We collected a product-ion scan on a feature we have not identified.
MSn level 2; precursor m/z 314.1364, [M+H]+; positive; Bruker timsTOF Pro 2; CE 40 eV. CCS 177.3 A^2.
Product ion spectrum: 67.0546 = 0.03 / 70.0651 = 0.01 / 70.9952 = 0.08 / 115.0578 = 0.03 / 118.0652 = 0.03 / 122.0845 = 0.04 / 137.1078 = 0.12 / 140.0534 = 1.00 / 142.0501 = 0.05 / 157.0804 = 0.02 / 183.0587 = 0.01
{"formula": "C14H23N3OS2", "smiles": "C1CC(NC(=O)NCc2csc(C(C)C)n2)CC1SC"}
